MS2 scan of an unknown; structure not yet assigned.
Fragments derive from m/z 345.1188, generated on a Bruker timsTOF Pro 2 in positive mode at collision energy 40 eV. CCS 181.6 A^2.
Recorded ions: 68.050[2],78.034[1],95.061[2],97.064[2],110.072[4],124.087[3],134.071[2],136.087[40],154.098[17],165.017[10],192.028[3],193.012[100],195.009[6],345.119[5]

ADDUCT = [M+H]+
NEUTRAL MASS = 344.1107
FORMULA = C17H17FN4OS
RDBE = 11
SMILES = Cc1c(C(=O)NC2CCc3nnc(C)n3C2)sc2cccc(F)c12
NAME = 4-fluoro-3-methyl-N-{3-methyl-5H,6H,7H,8H-[1,2,4]triazolo[4,3-a]pyridin-6-yl}-1-benzothiophene-2-carboxamide
